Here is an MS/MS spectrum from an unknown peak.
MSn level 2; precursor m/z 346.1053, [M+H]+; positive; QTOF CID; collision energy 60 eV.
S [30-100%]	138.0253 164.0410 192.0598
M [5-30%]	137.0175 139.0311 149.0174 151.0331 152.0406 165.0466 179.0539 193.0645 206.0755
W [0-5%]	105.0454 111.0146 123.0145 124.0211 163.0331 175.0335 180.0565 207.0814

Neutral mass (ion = [M+H]+): 346.1053 - 1.0073 = 345.0980 Da.
82 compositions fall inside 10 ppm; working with C17H19N3OS2 (+3.1 ppm; RDBE 10).
Taking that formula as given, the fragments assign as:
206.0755 C10H12N3S+, loss of C7H8OS
192.0598 C9H10N3S+, loss of C8H10OS
164.0410 C8H8N2S+, loss of C9H12NOS
163.0331 C8H7N2S+, loss of C9H13NOS
151.0331 C7H7N2S+, loss of C10H13NOS
149.0174 C7H5N2S+, loss of C10H15NOS
These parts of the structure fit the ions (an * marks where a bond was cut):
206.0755 *CCNc1nc(C)nc2scc(C)c12
192.0598 *CNc1nc(C)nc2scc(C)c12
164.0410 *c1nc(C)nc2scc(C)c12
163.0331 *c1nc(C)nc2scc(C)c12
Hence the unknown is Cc1nc(NCCS(=O)Cc2ccccc2)c2c(C)csc2n1, corresponding to C17H19N3OS2.
